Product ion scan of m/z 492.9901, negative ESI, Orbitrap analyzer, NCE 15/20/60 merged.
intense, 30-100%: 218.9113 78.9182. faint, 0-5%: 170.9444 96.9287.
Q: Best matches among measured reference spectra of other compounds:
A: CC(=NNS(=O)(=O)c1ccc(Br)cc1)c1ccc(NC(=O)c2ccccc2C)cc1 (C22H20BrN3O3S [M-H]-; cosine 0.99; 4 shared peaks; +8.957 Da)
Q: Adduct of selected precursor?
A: [M-H]-
Q: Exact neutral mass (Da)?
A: 493.9970
Q: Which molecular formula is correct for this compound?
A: C20H19BrN2O4S2
Q: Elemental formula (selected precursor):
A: C20H18BrN2O4S2-
Q: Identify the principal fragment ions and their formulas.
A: 218.9113 C6H4BrO2S-, 78.9182 Br-
Q: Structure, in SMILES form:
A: COc1ccc(C=NNS(=O)(=O)c2ccc(Br)cc2)cc1CSCc1ccco1
